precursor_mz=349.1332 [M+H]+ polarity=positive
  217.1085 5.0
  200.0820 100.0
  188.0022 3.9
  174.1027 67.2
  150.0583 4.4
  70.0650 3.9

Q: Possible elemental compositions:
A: C15H28Cl2F2S (+0.7 ppm), C16H20N4O3S (+0.9 ppm), C14H22F2N4S2 (+1.5 ppm), C13H18F6N2O2 (-3.8 ppm); 43 CHNOPSFCl formulas within 5 ppm
Q: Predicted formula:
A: C16H20N4O3S
Q: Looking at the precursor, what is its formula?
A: C16H21N4O3S+
Q: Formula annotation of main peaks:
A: 217.1085 C11H13N4O+, 200.0820 C11H10N3O+, 174.1027 C10H12N3+
Q: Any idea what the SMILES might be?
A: Cc1cc(NC(=O)NC2(C)CCS(=O)(=O)C2)nn1-c1ccccc1
Q: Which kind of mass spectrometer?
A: Orbitrap ID-X
Q: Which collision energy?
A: NCE 30%
